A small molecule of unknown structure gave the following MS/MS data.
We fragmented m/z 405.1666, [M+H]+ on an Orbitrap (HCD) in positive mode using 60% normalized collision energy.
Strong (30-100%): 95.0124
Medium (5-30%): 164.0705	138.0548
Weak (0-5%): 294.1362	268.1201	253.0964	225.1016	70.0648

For [M+H]+ the neutral molecule weighs 405.1666 - 1.0073 = 404.1593.
75 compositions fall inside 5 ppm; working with C21H20N6O3 (-0.9 ppm; RDBE 15).
With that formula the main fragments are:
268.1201 C14H14N5O+, loss of C7H7NO2
164.0705 C9H10NO2+, loss of C12H11N5O
138.0548 C7H8NO2+, loss of C14H13N5O
95.0124 C5H3O2+, loss of C16H18N6O
Substructure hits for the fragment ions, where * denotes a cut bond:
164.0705 *CCN(CC*)C(=O)c1ccco1
95.0124 *C(=O)c1ccco1
Spectrum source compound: COc1ccc(-n2ncc3c(N4CCN(C(=O)c5ccco5)CC4)ncnc32)cc1, C21H20N6O3.
